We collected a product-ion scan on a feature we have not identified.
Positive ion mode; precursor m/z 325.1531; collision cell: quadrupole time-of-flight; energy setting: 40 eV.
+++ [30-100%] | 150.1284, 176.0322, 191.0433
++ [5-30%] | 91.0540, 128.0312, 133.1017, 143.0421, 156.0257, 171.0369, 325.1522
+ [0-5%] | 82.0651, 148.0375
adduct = [M+H]+
formula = C17H19F3N2O
smiles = FC(F)(F)c1ccc(C(=O)NC2CC3CC2C2CCCC32)cn1
